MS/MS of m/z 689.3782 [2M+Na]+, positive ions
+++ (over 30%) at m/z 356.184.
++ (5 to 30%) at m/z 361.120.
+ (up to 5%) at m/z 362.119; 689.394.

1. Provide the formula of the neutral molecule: C19H27NO4
2. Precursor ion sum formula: C38H54N2NaO8+
3. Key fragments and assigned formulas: 356.184 C19H27NNaO4+
4. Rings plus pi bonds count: 7
5. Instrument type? Bruker timsTOF Pro 2
6. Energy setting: 20 eV
7. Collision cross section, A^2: 261.0
